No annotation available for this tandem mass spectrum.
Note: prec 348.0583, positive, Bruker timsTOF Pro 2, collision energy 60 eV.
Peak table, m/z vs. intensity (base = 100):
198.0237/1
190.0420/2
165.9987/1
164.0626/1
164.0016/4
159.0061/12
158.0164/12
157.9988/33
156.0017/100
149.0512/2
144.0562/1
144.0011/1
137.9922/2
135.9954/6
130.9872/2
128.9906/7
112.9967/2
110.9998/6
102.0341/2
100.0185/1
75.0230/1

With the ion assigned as [M+H]+, the free molecule has mass 348.0583 - 1.0073 = 347.0510.
Mass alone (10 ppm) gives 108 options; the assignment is C13H15ClFN3O3S, error +1.0 ppm, RDBE 7.
Product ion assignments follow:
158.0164 C7H6ClFN+, loss of C6H10N2O3S
156.0017 C7H4ClFN+, loss of C6H12N2O3S
135.9954 C7H3ClN+, loss of C6H13FN2O3S
128.9906 C6H3ClF+, loss of C7H13N3O3S
110.9998 C6H4Cl+, loss of C7H12FN3O3S
Result: N-(4-chloro-2-fluorophenyl)-N-[(5-propyl-1,2,4-oxadiazol-3-yl)methyl]methanesulfonamide | C13H15ClFN3O3S | CCCc1nc(CN(c2ccc(Cl)cc2F)S(C)(=O)=O)no1
